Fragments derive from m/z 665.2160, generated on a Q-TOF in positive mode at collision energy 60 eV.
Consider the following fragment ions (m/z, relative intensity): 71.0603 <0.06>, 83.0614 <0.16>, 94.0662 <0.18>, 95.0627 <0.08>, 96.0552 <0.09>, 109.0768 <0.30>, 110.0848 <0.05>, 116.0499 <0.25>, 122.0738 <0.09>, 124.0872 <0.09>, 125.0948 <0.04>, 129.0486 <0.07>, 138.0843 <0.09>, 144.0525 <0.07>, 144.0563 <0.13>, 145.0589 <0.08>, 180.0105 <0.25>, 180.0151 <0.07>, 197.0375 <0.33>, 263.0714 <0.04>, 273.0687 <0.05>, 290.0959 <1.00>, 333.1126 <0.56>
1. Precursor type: [2M+H]+
2. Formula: C14H16N6O2S
3. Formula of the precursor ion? C28H33N12O4S2+
4. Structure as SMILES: Cc1cc(S(=O)(=O)NC2CCc3nnnn3CC2)ccc1C#N
